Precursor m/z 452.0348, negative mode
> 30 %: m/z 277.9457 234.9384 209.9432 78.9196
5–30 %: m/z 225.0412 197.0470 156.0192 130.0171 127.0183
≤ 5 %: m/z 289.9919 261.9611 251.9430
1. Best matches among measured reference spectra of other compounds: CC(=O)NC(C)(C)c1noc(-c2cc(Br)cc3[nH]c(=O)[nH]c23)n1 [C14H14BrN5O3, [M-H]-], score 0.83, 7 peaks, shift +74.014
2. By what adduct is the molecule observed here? [M-H]-
3. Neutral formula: C20H16BrN5O3
4. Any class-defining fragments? 78.9196 = bromide
5. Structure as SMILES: c1ccccc1N1CC(c2noc(-c3cc(Br)cc4[nH]c(=O)[nH]c34)n2)CCC1=O
6. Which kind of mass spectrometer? Bruker timsTOF Pro 2
7. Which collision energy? 60 eV
8. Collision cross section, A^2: 206.0
